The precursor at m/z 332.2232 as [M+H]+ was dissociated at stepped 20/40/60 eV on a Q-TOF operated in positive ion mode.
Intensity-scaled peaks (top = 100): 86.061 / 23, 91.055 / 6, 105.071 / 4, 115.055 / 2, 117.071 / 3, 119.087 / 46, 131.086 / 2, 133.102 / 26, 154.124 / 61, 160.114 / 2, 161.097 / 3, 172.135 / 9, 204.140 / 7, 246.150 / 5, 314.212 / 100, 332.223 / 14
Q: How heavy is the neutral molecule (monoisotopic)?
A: 331.2147
Q: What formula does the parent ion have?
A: C20H30NO3+
Q: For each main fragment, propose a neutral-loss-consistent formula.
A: 314.212 C20H28NO2+, 154.124 C9H16NO+, 119.087 C9H11+
Q: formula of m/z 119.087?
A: C9H11+
Q: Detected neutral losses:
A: H2O (water) to 314.212
Q: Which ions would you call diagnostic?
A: 91.055 = benzyl/tropylium
Q: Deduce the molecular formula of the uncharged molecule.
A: C20H29NO3
Q: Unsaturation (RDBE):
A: 7
Q: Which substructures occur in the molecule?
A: amide; alcohol; benzene ring; morpholine
Q: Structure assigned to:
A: 3-(3,5-dimethylphenyl)-1-[3-(2-hydroxycyclopentyl)morpholin-4-yl]propan-1-one
Q: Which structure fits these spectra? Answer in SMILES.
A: Cc1cc(C)cc(CCC(=O)N2CCOCC2C2CCCC2O)c1
